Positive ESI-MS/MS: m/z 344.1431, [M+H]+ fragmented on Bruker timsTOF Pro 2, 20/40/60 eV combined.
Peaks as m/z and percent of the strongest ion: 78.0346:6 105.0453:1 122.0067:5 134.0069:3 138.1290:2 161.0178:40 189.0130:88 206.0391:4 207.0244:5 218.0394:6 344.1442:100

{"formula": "C18H21N3O2S", "smiles": "O=C(c1csc(-c2ccccn2)n1)N1CCC(C2CCCO2)CC1"}
